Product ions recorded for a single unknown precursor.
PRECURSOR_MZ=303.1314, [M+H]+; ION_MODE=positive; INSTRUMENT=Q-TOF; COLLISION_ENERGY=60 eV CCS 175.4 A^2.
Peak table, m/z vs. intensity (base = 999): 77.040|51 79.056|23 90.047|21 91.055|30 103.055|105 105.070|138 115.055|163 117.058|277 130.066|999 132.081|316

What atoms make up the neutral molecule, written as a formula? C17H16F2N2O. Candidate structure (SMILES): O=C(Nc1cccc(C(F)F)c1)C1Cc2ccccc2CN1.
